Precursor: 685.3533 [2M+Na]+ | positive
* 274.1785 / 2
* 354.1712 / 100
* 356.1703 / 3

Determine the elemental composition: C16H29NO4S
Formula, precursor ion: C32H58N2NaO8S2+
Interpreted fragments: 354.1712 C16H29NNaO4S+
Q: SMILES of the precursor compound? O=S(C)(=O)C1(C(=O)NCC2(C)CCCCCC2)CCOCC1
Which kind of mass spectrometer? Bruker timsTOF Pro 2
CE: stepped 20/40/60 eV
CCS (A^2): 258.4
